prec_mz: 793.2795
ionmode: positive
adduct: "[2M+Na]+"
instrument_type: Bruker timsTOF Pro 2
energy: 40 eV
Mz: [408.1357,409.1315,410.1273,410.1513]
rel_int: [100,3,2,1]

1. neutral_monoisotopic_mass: 385.1460
2. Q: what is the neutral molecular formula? C20H23N3O3S
